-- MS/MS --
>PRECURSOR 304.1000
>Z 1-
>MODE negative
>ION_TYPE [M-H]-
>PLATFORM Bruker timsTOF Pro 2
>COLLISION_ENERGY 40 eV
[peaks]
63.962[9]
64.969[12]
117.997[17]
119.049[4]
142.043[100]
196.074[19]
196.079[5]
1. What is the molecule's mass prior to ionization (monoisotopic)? 305.1086
2. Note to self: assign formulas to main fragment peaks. 117.997 C3H4NO2S-; 64.969 HO2S-; 63.962 O2S-
3. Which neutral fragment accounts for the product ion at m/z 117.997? C13H14O
4. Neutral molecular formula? C16H19NO3S
5. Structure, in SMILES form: C=CCNS(=O)(=O)c1ccc(OCCC)c2ccccc12
